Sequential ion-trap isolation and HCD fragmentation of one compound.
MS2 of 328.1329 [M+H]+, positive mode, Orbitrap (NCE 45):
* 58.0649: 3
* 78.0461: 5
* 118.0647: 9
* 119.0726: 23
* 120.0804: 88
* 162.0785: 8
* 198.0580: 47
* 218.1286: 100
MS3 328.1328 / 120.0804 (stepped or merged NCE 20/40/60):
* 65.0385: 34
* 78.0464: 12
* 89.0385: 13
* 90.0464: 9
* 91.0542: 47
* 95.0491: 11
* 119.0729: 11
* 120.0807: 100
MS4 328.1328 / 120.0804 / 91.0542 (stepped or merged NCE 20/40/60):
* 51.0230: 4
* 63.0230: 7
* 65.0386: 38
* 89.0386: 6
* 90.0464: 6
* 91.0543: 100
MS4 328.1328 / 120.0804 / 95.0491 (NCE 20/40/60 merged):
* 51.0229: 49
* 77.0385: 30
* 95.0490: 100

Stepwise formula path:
C14H22N3O4S+, minus C6H12N2O4S gives C8H10N+, minus CH3N gives C7H7+
{"formula": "C14H21N3O4S", "smiles": "CN(c1cccc(CNC(=O)NC2(C)COC2)c1)S(C)(=O)=O"}
